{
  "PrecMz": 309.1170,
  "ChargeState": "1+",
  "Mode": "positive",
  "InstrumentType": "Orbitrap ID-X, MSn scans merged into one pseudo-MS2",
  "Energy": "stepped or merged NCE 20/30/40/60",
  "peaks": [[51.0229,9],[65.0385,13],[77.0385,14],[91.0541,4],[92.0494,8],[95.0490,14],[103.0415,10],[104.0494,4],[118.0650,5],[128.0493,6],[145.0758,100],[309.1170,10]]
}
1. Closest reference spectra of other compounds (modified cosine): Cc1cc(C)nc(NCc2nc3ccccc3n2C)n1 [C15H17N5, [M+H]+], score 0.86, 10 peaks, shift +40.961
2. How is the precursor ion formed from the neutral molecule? [M+H]+
3. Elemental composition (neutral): C17H16N4S
4. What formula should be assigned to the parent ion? C17H17N4S+
5. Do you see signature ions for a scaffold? 77.0385 = phenyl
6. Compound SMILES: Cn1c(CSc2nc3ccccc3n2C)nc2ccccc21
